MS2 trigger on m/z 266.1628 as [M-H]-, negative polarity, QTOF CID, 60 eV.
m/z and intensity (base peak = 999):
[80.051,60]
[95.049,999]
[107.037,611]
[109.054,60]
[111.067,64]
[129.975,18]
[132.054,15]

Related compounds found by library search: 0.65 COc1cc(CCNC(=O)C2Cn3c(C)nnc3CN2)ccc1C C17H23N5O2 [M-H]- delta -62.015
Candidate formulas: C12H21N5O2 (+2.1 ppm), C9H22FN5O3 (-2.2 ppm), C7H22ClN9 (+5.3 ppm); 6 CHNOPSFCl formulas within 10 ppm
Which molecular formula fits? C12H21N5O2
What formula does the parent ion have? C12H20N5O2-
Candidate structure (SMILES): CNC(=O)C1(COC)CCCN1Cc1nc(C)n[nH]1
